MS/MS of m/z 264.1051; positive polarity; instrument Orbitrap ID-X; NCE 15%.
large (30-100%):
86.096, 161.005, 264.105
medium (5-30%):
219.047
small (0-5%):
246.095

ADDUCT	[M+H]+
FORMULA	C14H17NO2S
PRECURSOR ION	C14H18NO2S+
RDBE	7
SMILES	CCN(CC(C)O)C(=O)c1ccc2sccc2c1
